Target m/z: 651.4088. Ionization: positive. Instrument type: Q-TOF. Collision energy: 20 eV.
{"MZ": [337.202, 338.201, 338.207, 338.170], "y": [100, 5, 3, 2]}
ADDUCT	[2M+Na]+
FORMULA	C18H26N4O
RDBE	8
